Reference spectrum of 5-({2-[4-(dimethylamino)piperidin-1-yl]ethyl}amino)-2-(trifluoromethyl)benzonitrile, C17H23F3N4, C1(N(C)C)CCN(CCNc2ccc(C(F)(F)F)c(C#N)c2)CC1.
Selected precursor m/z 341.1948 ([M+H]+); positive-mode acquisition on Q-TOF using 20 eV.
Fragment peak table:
Intense (over 30%) | 296.138, 341.196
Moderate (5 to 30%) | 281.177
Faint (up to 5%) | 84.081, 321.190
CCS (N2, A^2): 173.3
